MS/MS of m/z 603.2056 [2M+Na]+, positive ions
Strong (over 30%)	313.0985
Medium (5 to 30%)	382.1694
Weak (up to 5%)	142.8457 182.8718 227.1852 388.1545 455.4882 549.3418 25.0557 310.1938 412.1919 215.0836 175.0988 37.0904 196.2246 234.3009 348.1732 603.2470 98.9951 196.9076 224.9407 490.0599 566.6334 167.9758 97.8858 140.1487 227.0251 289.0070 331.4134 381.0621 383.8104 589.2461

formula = C15H18N2O2S
name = N-[(2-ethyl-1,3-thiazol-4-yl)methyl]-2-(4-methylphenoxy)acetamide
smiles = CCc1nc(CNC(=O)COc2ccc(C)cc2)cs1
instrument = Bruker timsTOF Pro 2
collision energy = stepped 20/40/60 eV
ccs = 248.9
